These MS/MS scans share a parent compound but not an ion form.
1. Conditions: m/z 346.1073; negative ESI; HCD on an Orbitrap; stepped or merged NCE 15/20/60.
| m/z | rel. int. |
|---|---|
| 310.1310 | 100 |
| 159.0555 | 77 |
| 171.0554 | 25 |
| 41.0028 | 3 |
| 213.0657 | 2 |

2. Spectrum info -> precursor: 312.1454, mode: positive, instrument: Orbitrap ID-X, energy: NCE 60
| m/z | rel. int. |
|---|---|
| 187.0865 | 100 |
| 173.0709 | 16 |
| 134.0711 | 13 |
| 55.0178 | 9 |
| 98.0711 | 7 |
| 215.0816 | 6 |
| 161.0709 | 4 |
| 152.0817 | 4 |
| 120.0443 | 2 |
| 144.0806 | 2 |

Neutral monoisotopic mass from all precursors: 311.1379 from 346.1073 as [M+Cl]-, 311.1381 from 312.1454 as [M+H]+.
formula	C16H17N5O2
fragments	from the [M+H]+ precursor, 187.0865 C11H11N2O+; 173.0709 C10H9N2O+; 134.0711 C7H8N3+; 98.0711 C4H8N3+; 55.0178 C3H3O+
smiles	Cn1cc(NC(=O)CCCc2nc(=O)c3ccccc3[nH]2)cn1
